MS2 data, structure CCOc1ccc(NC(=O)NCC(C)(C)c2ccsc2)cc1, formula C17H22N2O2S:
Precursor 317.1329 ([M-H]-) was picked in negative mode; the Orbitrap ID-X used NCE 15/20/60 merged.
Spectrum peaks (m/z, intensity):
44.9977:19 / 107.0370:100 C6H5NO- / 136.0760:66 C8H10NO- / 317.1323:9 C17H21N2O2S-
